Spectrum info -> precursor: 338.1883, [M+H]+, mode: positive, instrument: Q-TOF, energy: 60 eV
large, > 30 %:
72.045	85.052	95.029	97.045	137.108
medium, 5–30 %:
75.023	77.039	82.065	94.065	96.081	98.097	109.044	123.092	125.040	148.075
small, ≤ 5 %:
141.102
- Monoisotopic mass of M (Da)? 337.1802
- Precursor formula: C17H25FN3O3+
- Fragment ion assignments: 137.108 C8H13N2+; 97.045 C6H6F+; 95.029 C6H4F+; 85.052 C4H7NO+; 72.045 C3H6NO+
- Looking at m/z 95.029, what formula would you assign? C6H4F+
- Fragment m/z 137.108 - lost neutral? C9H12FNO3
- Informative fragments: 77.039 = phenyl
- Formula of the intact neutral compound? C17H24FN3O3
- Total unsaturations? 7
- What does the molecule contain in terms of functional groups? amide, urea, benzene ring, piperazine, aryl fluoride
- Canonical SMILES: CN(C)C(=O)N1CCN(C(=O)COc2ccccc2F)C(C)(C)C1
